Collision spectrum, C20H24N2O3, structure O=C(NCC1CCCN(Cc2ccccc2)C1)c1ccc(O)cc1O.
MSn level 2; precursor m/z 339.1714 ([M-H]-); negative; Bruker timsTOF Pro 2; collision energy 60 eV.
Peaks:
[247.110,33] (C13H15N2O3-)
[220.097,8] (C12H14NO3-)
[206.082,9] (C11H12NO3-)
[192.067,100] (C10H10NO3-)
[178.051,17] (C9H8NO3-)
[165.046,7]
[152.035,19] (C7H6NO3-)
[135.009,15] (C7H3O3-)
[134.025,6] (C7H4NO2-)
[109.030,56] (C6H5O2-)
[108.022,18] (C6H4O2-)
[91.019,13] (C6H3O-)
Ion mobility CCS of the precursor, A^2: 190.1
